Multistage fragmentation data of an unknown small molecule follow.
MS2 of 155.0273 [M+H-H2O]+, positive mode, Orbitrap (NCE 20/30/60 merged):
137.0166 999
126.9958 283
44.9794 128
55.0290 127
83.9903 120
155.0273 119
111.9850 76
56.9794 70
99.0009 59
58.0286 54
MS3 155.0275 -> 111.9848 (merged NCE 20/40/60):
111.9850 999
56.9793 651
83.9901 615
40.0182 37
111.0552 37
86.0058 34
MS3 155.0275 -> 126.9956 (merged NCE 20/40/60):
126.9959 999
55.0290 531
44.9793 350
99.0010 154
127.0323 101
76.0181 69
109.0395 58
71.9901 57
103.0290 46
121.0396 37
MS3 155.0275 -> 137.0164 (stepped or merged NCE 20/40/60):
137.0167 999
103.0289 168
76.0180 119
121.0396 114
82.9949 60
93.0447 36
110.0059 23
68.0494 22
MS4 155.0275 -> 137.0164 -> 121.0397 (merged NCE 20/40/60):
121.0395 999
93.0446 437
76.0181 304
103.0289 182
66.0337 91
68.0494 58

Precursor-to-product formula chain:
C6H7N2OS+ -(C2H5N)-> C4H2NOS+
C6H7N2OS+ -(C2H4)-> C4H3N2OS+
C6H7N2OS+ -(H2O)-> C6H5N2S+
1. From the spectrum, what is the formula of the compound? C6H8N2O2S
2. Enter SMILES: CCNc1scnc1C(=O)O
